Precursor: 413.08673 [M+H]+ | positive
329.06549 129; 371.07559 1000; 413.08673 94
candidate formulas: C21H16O9 (+0.1 ppm), C15H17N4O8P (+2.6 ppm), C20H19F3O2S2 (+3.9 ppm), C13H14F2N10S2 (-4.3 ppm); 135 CHNOPSFCl formulas within 5 ppm
formula: C21H16O9
precursor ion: C21H17O9+
smiles: CC(=O)Oc1ccc(-c2oc3cc(OC(C)=O)cc(O)c3c(=O)c2OC(C)=O)cc1
name: 3,7,4'-Tri-O-Acetyl Kaempferol
reported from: Tetrapanax papyrifer
instrument: Orbitrap ID-X
collision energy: 15% (normalized)
